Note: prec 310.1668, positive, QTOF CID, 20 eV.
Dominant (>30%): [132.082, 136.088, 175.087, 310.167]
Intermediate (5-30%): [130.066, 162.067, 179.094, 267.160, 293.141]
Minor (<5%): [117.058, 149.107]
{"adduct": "[M+H]+", "formula": "C17H19N5O", "groups": "urea, pyridine", "smiles": "n1nc(NC(=O)NC(c2ccncc2)C2CC2)ccc1C1CC1", "name": "3-[cyclopropyl(pyridin-4-yl)methyl]-1-(6-cyclopropylpyridazin-3-yl)urea"}
